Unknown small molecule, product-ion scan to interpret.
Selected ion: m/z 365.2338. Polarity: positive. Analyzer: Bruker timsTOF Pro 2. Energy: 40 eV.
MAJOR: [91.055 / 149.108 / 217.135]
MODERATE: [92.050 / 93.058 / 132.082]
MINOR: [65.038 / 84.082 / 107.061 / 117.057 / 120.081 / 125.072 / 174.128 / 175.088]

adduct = [M+H]+
formula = C22H28N4O
smiles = O=C(NC1CCN(Cc2ccccc2)CC1)N(Cc1ccccn1)C1CC1
